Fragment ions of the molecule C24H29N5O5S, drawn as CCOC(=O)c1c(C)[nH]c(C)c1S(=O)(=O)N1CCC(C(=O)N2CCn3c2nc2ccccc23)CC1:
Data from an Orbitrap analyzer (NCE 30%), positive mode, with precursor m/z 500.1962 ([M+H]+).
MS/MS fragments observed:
strong (>30%): 160.087 269.140 454.155
medium (5-30%): 80.049 230.048 267.080 267.124 268.132 295.075 331.087
weak (<5%): 109.052 186.021 271.155 333.101
